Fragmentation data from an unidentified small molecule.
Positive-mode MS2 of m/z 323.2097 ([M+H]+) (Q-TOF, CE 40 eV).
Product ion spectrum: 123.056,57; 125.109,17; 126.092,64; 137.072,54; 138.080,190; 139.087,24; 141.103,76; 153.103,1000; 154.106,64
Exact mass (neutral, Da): 322.2005
What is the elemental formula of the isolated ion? C16H27N4O3+
Fragmentation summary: 153.103 C8H13N2O+; 141.103 C7H13N2O+; 138.080 C7H10N2O+; 137.072 C7H9N2O+; 126.092 C7H12NO+; 123.056 C6H7N2O+
Identify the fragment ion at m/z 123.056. C6H7N2O+
If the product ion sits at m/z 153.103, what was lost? C8H14N2O2
Provide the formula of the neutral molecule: C16H26N4O3
What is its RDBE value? 6
Structural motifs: amide, lactam, methoxy, pyrazole
Proposed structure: c1(OC)c(CNC(=O)C(CC)N2CCCC2=O)c(CC)nn1C
